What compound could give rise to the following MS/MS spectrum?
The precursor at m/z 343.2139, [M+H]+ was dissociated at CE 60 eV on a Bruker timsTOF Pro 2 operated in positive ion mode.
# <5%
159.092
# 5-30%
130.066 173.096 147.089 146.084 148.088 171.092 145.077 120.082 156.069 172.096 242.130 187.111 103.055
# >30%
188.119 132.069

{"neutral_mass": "342.2056", "precursor_ion": "C19H27N4O2+", "fragments": "188.119 C11H14N3+; 171.092 C11H11N2+; 146.084 C9H10N2+; 132.069 C8H8N2+; 130.066 C9H8N+", "formula": "C19H26N4O2", "rdbe": "9", "groups": "amide, benzene ring, pyrazole", "smiles": "Cc1cc(C)n(-c2cccc(NC(=O)CCNC(=O)C(C)(C)C)c2)n1"}
